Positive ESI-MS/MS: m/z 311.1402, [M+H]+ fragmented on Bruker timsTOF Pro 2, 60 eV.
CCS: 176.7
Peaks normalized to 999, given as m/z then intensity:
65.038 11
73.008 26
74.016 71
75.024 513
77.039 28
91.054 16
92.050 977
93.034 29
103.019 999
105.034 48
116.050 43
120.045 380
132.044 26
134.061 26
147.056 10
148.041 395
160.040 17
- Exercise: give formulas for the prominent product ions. 148.041 C8H6NO2+; 120.045 C7H6NO+; 103.019 C7H3O+; 92.050 C6H6N+; 75.024 C6H3+
- What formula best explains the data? C18H18N2O3
- RDBE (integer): 11
- Contained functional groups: amide; benzene ring; pyrrolidine
- Proposed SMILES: NC(=O)c1cccc(C(=O)N2CCC(Oc3ccccc3)C2)c1
